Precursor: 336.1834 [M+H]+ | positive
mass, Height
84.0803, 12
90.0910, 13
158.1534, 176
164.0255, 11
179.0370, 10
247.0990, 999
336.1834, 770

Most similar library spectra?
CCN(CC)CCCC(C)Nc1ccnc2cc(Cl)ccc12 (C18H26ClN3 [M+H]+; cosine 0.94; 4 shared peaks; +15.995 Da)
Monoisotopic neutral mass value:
335.1764
Neutral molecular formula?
C18H26ClN3O
Ring/double-bond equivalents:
7
Functional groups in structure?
alcohol; tertiary amine; benzene ring; pyridine; aryl chloride
Library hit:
Hydroxychloroquine
Canonical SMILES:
CCN(CCO)CCCC(C)Nc1ccnc2cc(Cl)ccc12
Which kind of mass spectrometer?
Orbitrap ID-X
Collision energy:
NCE 20
